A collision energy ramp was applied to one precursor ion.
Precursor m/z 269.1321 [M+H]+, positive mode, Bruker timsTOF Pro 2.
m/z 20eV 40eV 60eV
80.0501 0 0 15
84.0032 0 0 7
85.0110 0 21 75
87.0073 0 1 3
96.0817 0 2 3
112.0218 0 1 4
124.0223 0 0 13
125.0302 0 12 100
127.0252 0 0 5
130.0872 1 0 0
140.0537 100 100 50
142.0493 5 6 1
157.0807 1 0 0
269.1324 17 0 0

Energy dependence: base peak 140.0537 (C7H10NS+) at low CE -> 125.0302 (C6H7NS+) at high CE.
{"fragments": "140.0537 C7H10NS+, 125.0302 C6H7NS+, 124.0223 C6H6NS+, 80.0501 C5H6N+", "formula": "C13H20N2O2S", "smiles": "CCc1nc(C(C)NC(=O)C2(O)CCCC2)cs1"}
